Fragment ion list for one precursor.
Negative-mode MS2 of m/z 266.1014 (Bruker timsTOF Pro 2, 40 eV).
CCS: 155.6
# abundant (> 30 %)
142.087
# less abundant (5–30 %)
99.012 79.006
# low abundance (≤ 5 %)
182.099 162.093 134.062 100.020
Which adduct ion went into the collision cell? [M-H]-
What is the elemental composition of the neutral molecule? C11H16F3NO3
What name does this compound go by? 3-methyl-1-(4,4,4-trifluorobutanoyl)piperidine-3-carboxylic acid
What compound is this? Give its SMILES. O=C(O)C1(C)CCCN(C(=O)CCC(F)(F)F)C1
